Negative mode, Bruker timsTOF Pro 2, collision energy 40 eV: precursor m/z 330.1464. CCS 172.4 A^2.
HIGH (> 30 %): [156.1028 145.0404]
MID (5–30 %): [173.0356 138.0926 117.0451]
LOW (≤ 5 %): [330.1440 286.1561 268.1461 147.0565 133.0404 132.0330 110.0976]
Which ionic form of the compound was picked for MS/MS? [M-H]-
State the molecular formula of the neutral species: C17H21N3O4
Top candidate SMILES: C1(CCC(=O)O)CCCCN1C(=O)Cn1c(=O)[nH]c2ccccc21
